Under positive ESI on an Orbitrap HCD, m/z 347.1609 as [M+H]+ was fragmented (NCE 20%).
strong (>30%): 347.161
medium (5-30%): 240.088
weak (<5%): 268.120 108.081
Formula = C19H18N6O
Smiles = C1(c2cccnc2)C(C(=O)Nc2ccccc2C)=C(C)Nc2ncnn21
Name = 5-methyl-N-(2-methylphenyl)-7-(pyridin-3-yl)-4,7-dihydro[1,2,4]triazolo[1,5-a]pyrimidine-6-carboxamide
